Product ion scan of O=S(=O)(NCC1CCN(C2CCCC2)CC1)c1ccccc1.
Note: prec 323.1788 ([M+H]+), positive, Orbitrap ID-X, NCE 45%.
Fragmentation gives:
above 30% of base peak: 98.0961 [C6H12N+]. 5-30%: 323.1785 [C17H27N2O2S+], 166.1588 [C11H20N+], 255.1159 [C12H19N2O2S+], 69.0696 [C5H9+]. below 5%: 44.0494 [C2H6N+], 201.0905.
